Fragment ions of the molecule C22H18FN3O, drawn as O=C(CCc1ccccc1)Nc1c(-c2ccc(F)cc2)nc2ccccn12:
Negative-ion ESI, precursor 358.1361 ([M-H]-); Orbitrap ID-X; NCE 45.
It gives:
41.9980 2 (CNO-), 211.0666 5 (C13H8FN2-), 225.0697 16, 226.0774 100 (C13H9FN3-), 236.0617 5 (C14H7FN3-)
252.0571 3, 266.0722 4, 315.1290 4, 340.1245 3 (C22H15FN3-), 358.1350 63 (C22H17FN3O-)
